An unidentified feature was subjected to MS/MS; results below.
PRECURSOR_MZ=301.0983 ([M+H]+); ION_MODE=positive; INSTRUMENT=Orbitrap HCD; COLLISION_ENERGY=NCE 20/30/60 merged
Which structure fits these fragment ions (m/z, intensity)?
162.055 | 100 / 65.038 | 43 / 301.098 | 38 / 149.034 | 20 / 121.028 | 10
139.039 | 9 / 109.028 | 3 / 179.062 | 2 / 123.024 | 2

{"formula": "C16H13FN2O3", "smiles": "CC(=NNC(=O)c1cccc(F)c1)c1ccc2c(c1)OCO2"}
